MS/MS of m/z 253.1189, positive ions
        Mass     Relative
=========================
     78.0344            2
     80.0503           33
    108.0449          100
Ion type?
[M+H]+
Possible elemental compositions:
C12H16N2O4 (+2.4 ppm), C10H18F2N2OS (+3.3 ppm), C12H19ClF2O (+9.4 ppm); 14 CHNOPSFCl formulas within 10 ppm
Anyone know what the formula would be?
C12H16N2O4
Major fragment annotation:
108.0449 C6H6NO+; 80.0503 C5H6N+
Propose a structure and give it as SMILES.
Cn1cccc1C(=O)N1CCOCC1CC(=O)O
What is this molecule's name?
2-[4-(1-methyl-1H-pyrrole-2-carbonyl)morpholin-3-yl]acetic acid
Instrument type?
Bruker timsTOF Pro 2
Which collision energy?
60 eV
Collision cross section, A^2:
149.8
